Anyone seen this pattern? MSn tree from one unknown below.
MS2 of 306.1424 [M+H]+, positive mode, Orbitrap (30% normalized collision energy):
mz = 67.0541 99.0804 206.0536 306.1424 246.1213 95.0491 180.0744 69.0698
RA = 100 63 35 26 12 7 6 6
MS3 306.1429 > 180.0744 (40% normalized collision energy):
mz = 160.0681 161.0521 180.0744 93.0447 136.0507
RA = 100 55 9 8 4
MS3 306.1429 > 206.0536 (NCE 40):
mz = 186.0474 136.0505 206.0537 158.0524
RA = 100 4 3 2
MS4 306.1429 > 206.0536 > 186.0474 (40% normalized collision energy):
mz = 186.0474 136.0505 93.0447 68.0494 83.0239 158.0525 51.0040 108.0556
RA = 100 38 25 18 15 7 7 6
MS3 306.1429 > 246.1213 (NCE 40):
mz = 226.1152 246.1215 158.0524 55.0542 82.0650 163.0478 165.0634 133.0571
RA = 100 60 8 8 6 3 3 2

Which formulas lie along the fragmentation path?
C13H19F3N3O2+ -(C7H10O2)-> C6H9F3N3+
C13H19F3N3O2+ -(C6H12O)-> C7H7F3N3O+ -(FH)-> C7H6F2N3O+
C13H19F3N3O2+ -(C2H4O2)-> C11H15F3N3+
Formula: C13H18F3N3O2
What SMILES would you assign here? FC(F)(F)c1nn(C)c(NC(=O)C2(COC)CCC2)c1C
